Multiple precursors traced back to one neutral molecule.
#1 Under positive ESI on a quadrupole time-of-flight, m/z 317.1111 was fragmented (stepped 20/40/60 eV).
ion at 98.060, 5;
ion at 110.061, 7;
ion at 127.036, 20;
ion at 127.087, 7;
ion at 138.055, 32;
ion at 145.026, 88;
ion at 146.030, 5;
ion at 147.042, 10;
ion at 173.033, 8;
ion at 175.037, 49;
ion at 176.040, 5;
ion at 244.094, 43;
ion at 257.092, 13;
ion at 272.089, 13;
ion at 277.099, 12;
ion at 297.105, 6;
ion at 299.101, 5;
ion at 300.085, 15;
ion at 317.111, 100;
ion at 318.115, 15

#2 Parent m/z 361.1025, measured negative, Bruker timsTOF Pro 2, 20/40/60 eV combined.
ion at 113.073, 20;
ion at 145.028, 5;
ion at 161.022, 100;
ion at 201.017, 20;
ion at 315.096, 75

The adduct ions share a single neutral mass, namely 316.1038 from 317.1111 as [M+H]+; 316.1043 from 361.1025 as [M+HCOO]-.
1. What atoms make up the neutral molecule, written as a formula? C14H15F3N2O3
2. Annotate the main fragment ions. from the [M+H]+ precursor, 244.094 C12H13F3NO+; 175.037 C8H6F3O+; 145.026 C7H4F3+; 138.055 C7H8NO2+; 127.036 C7H5F2+
3. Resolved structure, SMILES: NC(=O)C1CCN(C(=O)COc2cccc(C(F)(F)F)c2)C1
